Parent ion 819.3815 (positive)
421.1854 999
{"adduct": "[2M+Na]+", "formula": "C21H26N4O4", "instrument": "Bruker timsTOF Pro 2", "collision_energy": "40 eV", "ccs": "278.8"}
